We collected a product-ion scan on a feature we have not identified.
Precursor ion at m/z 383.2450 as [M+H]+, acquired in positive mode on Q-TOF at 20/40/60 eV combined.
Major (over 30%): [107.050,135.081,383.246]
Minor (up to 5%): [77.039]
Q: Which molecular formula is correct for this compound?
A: C22H30N4O2
Q: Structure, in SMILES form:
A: CCOc1ccc(CN2CCCC(N(Cc3cncnc3)C(C)=O)CC2)cc1
